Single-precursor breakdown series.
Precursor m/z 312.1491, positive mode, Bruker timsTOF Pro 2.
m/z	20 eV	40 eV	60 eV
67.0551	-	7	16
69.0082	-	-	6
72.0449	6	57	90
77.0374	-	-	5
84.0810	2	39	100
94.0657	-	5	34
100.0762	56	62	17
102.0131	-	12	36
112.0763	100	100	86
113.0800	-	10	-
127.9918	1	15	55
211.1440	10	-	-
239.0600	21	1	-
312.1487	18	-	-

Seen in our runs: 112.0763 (C6H10NO+) tops the low-energy scan, 84.0810 (C5H10N+) tops the high-energy scan.
Which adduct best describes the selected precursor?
[M+H]+
Exercise: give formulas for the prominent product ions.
239.0600 C9H11N4O2S+, 211.1440 C11H19N2O2+, 127.9918 C3H2N3OS+, 112.0763 C6H10NO+, 102.0131 C2H4N3S+, 100.0762 C5H10NO+, 94.0657 C6H8N+, 84.0810 C5H10N+
Determine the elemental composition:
C13H21N5O2S
In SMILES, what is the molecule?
CCN(CC)C(=O)N1CCC(C(=O)Nc2nncs2)CC1
